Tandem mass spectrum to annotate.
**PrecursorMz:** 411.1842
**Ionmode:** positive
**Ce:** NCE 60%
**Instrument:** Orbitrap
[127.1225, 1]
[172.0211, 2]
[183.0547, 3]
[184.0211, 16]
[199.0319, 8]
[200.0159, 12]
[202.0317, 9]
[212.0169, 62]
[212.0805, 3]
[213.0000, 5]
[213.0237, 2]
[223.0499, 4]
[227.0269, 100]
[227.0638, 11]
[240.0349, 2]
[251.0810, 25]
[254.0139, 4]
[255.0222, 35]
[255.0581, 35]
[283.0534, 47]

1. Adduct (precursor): [M+H]+
2. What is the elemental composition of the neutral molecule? C22H26N4O2S
3. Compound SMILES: CCCN1CCN(C(=O)c2ccc3c(c2)Sc2ncccc2C(=O)N3CC)CC1
